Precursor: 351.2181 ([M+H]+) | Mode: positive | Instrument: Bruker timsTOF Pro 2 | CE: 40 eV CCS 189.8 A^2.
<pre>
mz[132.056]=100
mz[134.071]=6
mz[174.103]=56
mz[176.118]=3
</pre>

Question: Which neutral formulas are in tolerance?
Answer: C13H28ClFN8 (-0.4 ppm), C21H26N4O (+0.5 ppm), C19H31N2O2P (-4.3 ppm); 28 CHNOPSFCl formulas within 10 ppm
Question: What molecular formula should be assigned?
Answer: C21H26N4O
Question: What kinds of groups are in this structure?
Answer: secondary amine, benzene ring, pyridine, pyrazole
Question: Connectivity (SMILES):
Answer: CC(C)n1ncc2cc(CNCC3CCOC3c3ccccc3)cnc21
